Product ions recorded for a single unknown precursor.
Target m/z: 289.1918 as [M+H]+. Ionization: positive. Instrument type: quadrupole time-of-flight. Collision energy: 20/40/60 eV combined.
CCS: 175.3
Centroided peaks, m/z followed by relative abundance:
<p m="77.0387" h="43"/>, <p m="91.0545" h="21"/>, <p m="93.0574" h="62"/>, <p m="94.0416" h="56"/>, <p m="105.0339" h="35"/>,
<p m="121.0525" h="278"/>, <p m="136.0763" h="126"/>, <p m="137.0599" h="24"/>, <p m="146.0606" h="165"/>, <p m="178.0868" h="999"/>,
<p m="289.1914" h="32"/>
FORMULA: C17H24N2O2
SMILES: COc1ccc(CNC2CC3CCC2C3)cc1NC(C)=O
NAME: N-{5-[({bicyclo[2.2.1]heptan-2-yl}amino)methyl]-2-methoxyphenyl}acetamide
